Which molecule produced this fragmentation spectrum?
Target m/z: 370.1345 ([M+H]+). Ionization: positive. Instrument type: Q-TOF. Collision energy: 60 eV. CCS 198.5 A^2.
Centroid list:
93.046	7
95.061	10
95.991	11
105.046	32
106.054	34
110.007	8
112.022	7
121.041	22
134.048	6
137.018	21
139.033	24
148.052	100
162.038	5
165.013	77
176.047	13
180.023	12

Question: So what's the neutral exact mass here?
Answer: 369.1259
Question: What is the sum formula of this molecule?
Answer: C18H19N5O2S
Question: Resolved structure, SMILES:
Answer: Cc1nn(CC(C)C)c2sc(C(=O)Nc3ccc4[nH]c(=O)[nH]c4c3)cc12
